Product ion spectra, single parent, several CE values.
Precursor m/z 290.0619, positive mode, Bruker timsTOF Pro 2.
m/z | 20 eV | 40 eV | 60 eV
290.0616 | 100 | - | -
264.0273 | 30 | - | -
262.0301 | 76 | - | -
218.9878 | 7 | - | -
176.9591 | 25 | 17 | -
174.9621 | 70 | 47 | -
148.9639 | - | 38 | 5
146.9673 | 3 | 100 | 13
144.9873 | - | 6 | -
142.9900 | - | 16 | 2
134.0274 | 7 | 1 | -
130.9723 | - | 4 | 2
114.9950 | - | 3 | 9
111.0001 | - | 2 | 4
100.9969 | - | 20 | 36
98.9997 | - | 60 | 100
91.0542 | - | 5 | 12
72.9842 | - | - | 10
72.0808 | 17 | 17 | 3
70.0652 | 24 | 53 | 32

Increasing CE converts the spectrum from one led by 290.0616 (C12H17ClNO3S+) to one led by 98.9997 (C5H4Cl+).
Which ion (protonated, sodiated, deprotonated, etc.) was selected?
[M+H]+
Which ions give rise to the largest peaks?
262.0301 C10H13ClNO3S+, 174.9621 C6H4ClO2S+, 146.9673 C5H4ClOS+, 98.9997 C5H4Cl+, 91.0542 C7H7+, 72.0808 C4H10N+, 70.0652 C4H8N+
Chemical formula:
C12H16ClNO3S
Structure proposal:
CCOc1ccc(Cl)cc1S(=O)(=O)N1CCCC1
